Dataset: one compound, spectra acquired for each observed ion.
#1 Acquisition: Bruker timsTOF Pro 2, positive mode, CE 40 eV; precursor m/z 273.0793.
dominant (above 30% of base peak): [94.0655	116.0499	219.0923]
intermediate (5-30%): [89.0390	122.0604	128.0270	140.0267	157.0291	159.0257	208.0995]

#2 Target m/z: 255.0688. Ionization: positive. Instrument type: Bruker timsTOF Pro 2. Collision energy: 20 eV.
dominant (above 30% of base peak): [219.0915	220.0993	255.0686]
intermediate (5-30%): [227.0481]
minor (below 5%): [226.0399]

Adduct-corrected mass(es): 272.0720 from 273.0793 as [M+H]+; 272.0721 from 255.0688 as [M+H-H2O]+.
Q: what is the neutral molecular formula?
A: C15H13ClN2O
Q: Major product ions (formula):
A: from the [M+H]+ precursor, 219.0923 C15H11N2+; 157.0291 C7H8ClNO+; 122.0604 C7H8NO+; 116.0499 C8H6N+; 94.0655 C6H8N+
Q: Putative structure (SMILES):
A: N#Cc1ccccc1CNc1cc(CO)ccc1Cl
